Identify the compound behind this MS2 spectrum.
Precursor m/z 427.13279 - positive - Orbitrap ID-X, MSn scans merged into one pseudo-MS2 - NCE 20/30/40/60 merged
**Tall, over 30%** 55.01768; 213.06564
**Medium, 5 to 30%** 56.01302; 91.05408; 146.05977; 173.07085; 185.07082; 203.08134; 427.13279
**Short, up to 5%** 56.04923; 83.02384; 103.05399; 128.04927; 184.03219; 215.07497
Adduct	[M+H]+
Formula	C22H20ClFN4O2
Smiles	O=C(Cn1cnc(-c2ccccc2)cc1=O)N1CCN(c2ccc(F)c(Cl)c2)CC1
